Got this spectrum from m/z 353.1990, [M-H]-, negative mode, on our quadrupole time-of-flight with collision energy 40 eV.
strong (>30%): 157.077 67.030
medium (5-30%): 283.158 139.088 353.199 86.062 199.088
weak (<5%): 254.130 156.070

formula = C20H26N4O2
rdbe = 10
groups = amide; benzene ring; piperidine; pyrazole
smiles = CC(C)C(=O)N1CCC(NC(=O)c2ccc(Cn3cccn3)cc2)CC1
name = N-[1-(2-methylpropanoyl)piperidin-4-yl]-4-[(1H-pyrazol-1-yl)methyl]benzamide
